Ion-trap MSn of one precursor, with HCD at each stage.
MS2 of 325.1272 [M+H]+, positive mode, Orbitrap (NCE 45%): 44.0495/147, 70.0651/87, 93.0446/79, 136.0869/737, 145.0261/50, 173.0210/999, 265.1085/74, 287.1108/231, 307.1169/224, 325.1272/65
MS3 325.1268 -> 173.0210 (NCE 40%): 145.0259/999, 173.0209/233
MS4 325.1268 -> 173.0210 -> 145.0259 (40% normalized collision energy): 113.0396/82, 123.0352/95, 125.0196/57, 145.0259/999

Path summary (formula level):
C15H16F3N4O+ -(C7H12N4)-> C8H4F3O+ -(CO)-> C7H4F3+
Composition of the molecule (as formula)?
C15H15F3N4O
Structure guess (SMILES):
CN(C)c1ccnc(CNC(=O)c2ccccc2C(F)(F)F)n1
